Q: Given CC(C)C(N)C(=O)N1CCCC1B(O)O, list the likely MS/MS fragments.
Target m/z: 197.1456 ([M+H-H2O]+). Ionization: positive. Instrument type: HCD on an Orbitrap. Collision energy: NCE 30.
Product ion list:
70.065  23
72.080  4
126.072  100
179.135  5
197.145  2
